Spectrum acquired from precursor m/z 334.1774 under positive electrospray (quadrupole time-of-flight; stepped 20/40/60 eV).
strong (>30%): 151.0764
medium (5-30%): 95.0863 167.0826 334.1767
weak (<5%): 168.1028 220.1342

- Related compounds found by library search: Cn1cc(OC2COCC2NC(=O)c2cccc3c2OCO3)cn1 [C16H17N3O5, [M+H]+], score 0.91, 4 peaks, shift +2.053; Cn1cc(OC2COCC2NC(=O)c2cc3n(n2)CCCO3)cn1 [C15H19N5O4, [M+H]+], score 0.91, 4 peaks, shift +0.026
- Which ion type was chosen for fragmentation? [M+H]+
- Possible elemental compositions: C12H26F3N3O2S (+1.0 ppm), C17H23N3O4 (+3.8 ppm), C17H24ClN5 (-5.7 ppm), C18H24FN3S (+7.9 ppm), C22H23NO2 (-8.3 ppm); 33 CHNOPSFCl formulas within 10 ppm
- MolecularFormula: C17H23N3O4
- Which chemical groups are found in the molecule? amide, furan, pyrazole
- Proposed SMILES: CCc1cc(C(=O)NC2COCC2Oc2cnn(C)c2)oc1CC
